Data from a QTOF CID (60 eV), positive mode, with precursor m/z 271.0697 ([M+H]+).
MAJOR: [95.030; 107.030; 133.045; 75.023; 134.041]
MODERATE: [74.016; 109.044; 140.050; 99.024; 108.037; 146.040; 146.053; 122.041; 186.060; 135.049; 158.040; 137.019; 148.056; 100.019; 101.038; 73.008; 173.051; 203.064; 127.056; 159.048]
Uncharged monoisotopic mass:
270.0616
Assign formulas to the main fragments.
173.051 C10H6FN2+, 159.048 C10H6FN+, 158.040 C10H5FN+, 109.044 C7H6F+, 95.030 C6H4F+, 75.023 C6H3+, 73.008 C6H+
The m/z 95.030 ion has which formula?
C6H4F+
From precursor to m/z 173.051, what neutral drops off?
C2H4F2O2
Notable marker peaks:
109.044 = fluorobenzyl
Which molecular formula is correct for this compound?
C12H9F3N2O2
Putative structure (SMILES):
n1c(C)c(C(=O)O)c(C(F)F)n1-c1cccc(F)c1
